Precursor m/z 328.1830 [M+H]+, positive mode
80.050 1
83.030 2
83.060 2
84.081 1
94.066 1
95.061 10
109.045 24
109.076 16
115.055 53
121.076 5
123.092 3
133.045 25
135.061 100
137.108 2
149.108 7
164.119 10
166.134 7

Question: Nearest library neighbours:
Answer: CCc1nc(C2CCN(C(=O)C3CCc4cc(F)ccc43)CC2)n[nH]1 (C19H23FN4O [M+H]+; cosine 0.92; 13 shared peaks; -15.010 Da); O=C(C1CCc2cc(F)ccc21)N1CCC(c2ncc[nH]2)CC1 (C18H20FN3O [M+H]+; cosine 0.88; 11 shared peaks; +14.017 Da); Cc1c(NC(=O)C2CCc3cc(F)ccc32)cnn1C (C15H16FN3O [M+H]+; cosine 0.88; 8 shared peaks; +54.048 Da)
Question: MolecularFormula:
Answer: C19H22FN3O
Question: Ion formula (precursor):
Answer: C19H23FN3O+
Question: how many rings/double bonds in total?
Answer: 10
Question: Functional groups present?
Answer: amide; benzene ring; piperidine; pyrazole; aryl fluoride
Question: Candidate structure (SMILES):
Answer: Cc1cc(C2CCN(C(=O)C3CCc4cc(F)ccc43)CC2)[nH]n1
Question: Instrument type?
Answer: Bruker timsTOF Pro 2
Question: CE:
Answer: 60 eV
Question: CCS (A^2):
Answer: 178.5
